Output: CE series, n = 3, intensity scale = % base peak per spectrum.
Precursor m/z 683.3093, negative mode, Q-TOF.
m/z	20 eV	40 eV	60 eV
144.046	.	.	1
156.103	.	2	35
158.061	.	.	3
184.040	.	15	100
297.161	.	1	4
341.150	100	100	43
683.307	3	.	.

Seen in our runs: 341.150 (C19H21N2O4-) tops the low-energy scan, 184.040 (C11H6NO2-) tops the high-energy scan.
Precursor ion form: [2M-H]-. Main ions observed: 341.150 C19H21N2O4-, 184.040 C11H6NO2-, 156.103 C8H14NO2-. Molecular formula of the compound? C19H22N2O4. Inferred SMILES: O=C(O)CCC1CCCN(C(=O)Cn2ccc(=O)c3ccccc32)C1.
